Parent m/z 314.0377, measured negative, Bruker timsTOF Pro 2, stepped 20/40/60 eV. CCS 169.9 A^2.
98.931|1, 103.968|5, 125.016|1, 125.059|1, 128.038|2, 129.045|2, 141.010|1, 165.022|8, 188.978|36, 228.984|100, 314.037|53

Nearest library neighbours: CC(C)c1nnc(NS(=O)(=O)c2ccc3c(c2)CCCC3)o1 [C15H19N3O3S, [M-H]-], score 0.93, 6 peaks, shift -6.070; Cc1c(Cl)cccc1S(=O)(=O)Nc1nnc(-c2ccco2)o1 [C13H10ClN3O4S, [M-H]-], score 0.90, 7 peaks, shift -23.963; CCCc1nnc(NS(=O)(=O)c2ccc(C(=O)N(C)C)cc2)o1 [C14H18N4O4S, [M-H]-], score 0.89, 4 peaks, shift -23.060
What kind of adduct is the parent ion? [M-H]-
Formulas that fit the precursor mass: C12H14ClN3O3S (+1.7 ppm), C15H10ClF4N (+3.8 ppm), C9H9F4N3O5 (-9.1 ppm); 68 CHNOPSFCl formulas within 10 ppm
What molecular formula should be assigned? C12H14ClN3O3S
Ion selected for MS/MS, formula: C12H13ClN3O3S-
Determine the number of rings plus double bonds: 7
SMILES: Cc1ccc(Cl)c(S(=O)(=O)Nc2nnc(C(C)C)o2)c1
